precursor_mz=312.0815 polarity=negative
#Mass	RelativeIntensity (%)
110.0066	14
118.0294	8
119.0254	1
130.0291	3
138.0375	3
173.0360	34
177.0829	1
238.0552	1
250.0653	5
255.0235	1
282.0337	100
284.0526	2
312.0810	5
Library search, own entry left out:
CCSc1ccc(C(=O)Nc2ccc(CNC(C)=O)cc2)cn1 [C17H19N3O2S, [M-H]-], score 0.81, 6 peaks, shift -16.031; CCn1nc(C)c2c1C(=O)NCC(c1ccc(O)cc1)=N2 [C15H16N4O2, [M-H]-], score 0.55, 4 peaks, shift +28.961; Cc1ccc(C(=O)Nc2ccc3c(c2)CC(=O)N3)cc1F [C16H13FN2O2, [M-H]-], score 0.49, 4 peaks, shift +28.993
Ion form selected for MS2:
[M-H]-
So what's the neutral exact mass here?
313.0885
Write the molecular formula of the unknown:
C16H15N3O2S
Which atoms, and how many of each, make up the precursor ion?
C16H14N3O2S-
Can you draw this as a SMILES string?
c1cc2c(cc1NC(=O)c1ccc(SCC)nc1)C(=O)NC2
Instrument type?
Bruker timsTOF Pro 2
CE:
40 eV
Collision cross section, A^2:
204.7
